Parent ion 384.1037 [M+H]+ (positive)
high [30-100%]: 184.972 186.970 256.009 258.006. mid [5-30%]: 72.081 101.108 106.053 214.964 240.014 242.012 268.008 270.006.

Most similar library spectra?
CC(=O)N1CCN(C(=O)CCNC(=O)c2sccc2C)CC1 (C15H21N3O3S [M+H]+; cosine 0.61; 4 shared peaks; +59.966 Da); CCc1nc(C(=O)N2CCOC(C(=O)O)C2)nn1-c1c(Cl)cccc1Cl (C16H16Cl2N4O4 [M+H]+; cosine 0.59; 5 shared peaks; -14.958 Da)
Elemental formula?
C15H22BrN5O2
Q: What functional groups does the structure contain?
amide; lactam; tertiary amine; pyrazole; aryl bromide
Putative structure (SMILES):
CC1C(=O)N(CCN(C)C)CN1C(=O)C1(n2cc(Br)cn2)CC1
What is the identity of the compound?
1-[1-(4-bromo-1H-pyrazol-1-yl)cyclopropanecarbonyl]-3-[2-(dimethylamino)ethyl]-5-methylimidazolidin-4-one
Instrument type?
Bruker timsTOF Pro 2
Collision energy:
40 eV
Collision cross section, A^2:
185.8
